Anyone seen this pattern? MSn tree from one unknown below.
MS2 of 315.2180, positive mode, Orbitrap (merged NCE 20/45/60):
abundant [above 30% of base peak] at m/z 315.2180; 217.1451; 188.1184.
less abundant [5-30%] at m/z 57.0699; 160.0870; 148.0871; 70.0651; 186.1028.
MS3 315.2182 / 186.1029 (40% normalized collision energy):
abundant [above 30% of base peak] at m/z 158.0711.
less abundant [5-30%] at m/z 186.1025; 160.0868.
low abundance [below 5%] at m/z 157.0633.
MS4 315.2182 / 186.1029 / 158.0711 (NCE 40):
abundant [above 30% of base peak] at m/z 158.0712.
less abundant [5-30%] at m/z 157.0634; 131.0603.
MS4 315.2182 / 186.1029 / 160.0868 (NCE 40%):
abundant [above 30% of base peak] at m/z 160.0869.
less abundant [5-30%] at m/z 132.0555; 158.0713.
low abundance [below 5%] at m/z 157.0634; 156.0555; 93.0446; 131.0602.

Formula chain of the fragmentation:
C18H27N4O+, minus C7H15NO gives C11H12N3+, minus C2H4 gives C9H8N3+
C18H27N4O+, minus C7H15NO gives C11H12N3+, minus C2H2 gives C9H10N3+
Precursor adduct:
[M+H]+
Which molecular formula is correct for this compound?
C18H26N4O
Propose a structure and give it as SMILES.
CCn1c(C2CCN(C(=O)CC(C)(C)C)C2)nc2cccnc21
Putative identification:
1-(3-{3-ETHYL-3H-IMIDAZO[4,5-B]PYRIDIN-2-YL}PYRROLIDIN-1-YL)-3,3-DIMETHYLBUTAN-1-ONE
